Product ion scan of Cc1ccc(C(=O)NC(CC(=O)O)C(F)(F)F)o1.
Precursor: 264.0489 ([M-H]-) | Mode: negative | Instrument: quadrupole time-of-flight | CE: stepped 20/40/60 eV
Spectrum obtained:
<peaks>
• (81.0347,5) (C5H5O-)
• (106.0301,5) (C6H4NO-)
• (123.0444,2) (C7H7O2-)
• (124.0407,67) (C6H6NO2-)
• (132.0455,6) (C8H6NO-)
• (139.0018,7) (C4H2F3O2-)
• (160.0404,10) (C9H6NO2-)
• (180.0469,23) (C9H7FNO2-)
• (200.0530,100) (C9H8F2NO2-)
• (264.0492,40) (C10H9F3NO4-)
</peaks>
